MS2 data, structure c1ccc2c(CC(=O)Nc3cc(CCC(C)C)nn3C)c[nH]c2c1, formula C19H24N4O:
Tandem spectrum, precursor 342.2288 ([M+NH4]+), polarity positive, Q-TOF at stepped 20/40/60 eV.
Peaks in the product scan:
168.151:100[C9H18N3+] 144.046:55 121.063:27 105.045:11[C6H5N2+] 116.051:11[C8H6N+] 178.134:6[C10H16N3+]
